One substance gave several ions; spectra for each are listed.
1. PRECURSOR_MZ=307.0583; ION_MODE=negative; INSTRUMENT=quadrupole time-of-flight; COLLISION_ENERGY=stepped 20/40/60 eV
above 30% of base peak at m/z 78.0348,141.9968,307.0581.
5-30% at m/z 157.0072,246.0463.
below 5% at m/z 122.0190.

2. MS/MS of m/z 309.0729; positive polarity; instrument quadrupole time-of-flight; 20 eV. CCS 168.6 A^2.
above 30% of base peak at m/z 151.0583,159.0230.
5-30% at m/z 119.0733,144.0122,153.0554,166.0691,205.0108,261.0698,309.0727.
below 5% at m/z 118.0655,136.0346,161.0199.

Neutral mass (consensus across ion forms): 308.0656 from 307.0583 as [M-H]-, 308.0656 from 309.0729 as [M+H]+
- Best-fit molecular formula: C14H16N2O2S2
- Which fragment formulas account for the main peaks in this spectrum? from the [M+H]+ precursor, 261.0698 C13H13N2O2S+, 166.0691 C9H12NS+, 151.0583 C9H11S+, 144.0122 C5H6NO2S+, 119.0733 C8H9N+
- In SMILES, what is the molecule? CSCC(NS(=O)(=O)c1cccnc1)c1ccccc1
